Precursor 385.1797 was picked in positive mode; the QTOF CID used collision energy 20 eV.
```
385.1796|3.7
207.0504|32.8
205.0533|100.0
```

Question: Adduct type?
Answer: [M+H]+
Question: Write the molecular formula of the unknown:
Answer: C21H25ClN4O
Question: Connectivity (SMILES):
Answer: Cn1ccc(C(NC(=O)N2CC3C4CCC(C4)C3C2)c2ccc(Cl)cc2)n1
